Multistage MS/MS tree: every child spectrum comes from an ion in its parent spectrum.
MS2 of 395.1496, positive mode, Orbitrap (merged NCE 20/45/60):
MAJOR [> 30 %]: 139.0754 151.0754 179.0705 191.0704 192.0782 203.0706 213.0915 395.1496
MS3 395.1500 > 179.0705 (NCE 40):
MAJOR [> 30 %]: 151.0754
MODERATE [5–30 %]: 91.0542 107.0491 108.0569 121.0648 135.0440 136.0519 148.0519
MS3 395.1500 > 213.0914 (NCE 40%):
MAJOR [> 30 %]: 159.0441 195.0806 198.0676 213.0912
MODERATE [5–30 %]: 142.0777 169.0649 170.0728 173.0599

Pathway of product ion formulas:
C23H23O6+ -(C13H12O3)-> C10H11O3+
C23H23O6+ -(C9H10O4)-> C14H13O2+
Which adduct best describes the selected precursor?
[M+H]+
Suggest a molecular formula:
C23H22O6
Ontology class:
Rotenoids
What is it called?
Deguelin
Tentative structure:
COc1cc2c(cc1OC)C1C(=O)c3ccc4c(c3OC1CO2)C=CC(C)(C)O4
